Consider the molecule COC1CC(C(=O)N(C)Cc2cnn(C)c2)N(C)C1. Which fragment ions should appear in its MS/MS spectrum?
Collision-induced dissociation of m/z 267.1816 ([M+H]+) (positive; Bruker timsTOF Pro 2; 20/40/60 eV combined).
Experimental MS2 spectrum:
LARGE (above 30% of base peak): 95.061 [C5H7N2+]	114.092 [C6H12NO+]	82.066 [C5H8N+]
MEDIUM (5-30%): 171.114 [C8H15N2O2+]	267.182 [C13H23N4O2+]
SMALL (below 5%): 112.076 [C6H10NO+]
Ion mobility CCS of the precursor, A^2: 161.6
